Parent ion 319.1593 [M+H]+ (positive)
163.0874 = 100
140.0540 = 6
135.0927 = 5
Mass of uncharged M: 318.1514. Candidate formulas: C16H22N4OS (+1.9 ppm), C13H20F6N2 (-3.3 ppm), C13H26N4OS2 (-8.7 ppm); 33 CHNOPSFCl formulas within 10 ppm. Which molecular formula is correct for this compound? C16H22N4OS. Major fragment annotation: 163.0874 C9H11N2O+; 140.0540 C7H10NS+; 135.0927 C8H11N2+. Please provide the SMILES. CCC(NC(=O)Nc1c(C)cc(C)nc1C)c1nc(C)cs1. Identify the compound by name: 3-[1-(4-methyl-1,3-thiazol-2-yl)propyl]-1-(2,4,6-trimethylpyridin-3-yl)urea. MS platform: Bruker timsTOF Pro 2. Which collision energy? 40 eV. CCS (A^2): 262.4.
